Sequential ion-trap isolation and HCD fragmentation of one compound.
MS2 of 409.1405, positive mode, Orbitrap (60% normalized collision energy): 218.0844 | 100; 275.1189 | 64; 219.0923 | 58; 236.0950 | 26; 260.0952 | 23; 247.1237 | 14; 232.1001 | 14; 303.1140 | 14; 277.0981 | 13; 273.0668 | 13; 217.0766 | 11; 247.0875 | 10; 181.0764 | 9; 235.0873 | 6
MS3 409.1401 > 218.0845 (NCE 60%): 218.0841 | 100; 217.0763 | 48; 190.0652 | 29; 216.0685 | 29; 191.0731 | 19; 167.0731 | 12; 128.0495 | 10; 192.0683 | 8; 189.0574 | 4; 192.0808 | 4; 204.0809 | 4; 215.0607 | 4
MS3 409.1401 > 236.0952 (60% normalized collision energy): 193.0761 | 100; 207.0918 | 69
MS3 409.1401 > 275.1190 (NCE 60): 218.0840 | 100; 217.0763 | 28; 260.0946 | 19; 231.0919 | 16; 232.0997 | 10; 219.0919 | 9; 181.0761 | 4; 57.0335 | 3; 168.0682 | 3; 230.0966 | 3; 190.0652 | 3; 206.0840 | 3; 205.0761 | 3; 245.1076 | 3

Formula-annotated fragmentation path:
C22H21N2O6+ -(C7H11O6)-> C15H10N2+
C22H21N2O6+ -(C7H9O5)-> C15H12N2O+
C22H21N2O6+ -(C4H6O5)-> C18H15N2O+
Q: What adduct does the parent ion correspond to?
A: [M+H]+
Q: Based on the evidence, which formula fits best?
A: C22H20N2O6
Q: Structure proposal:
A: C1(O)(CC)C(=O)OCc2c1cc1n(c2=O)C(OCCO)c2cc3ccccc3nc2-1
